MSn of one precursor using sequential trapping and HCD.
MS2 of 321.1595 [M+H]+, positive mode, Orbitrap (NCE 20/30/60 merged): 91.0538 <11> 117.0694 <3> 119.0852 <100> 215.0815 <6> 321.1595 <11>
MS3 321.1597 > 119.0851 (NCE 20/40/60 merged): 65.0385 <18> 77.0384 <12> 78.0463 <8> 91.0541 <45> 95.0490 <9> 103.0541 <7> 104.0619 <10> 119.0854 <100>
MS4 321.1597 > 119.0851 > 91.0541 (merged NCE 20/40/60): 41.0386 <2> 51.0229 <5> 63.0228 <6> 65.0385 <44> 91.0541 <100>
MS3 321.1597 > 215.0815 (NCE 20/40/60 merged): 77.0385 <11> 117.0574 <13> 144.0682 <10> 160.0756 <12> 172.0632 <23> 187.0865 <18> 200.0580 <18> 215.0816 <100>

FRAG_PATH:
C20H21N2O2+ -(C11H10N2O2)-> C9H11+ -(C2H4)-> C7H7+
C20H21N2O2+ -(C8H10)-> C12H11N2O2+
- Proposed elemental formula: C20H20N2O2
- Proposed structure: COc1cccc(-c2ccc(=O)n(Cc3cc(C)ccc3C)n2)c1
